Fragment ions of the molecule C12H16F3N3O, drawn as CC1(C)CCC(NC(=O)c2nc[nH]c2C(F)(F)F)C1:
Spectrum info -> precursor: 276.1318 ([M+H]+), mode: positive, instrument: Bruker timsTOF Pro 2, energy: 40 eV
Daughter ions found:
Big peaks, over 30% | 163.012
Mid-size peaks, 5 to 30% | 143.006
Small peaks, up to 5% | 115.995 135.017 180.039 181.023
Ion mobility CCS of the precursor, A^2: 157.9
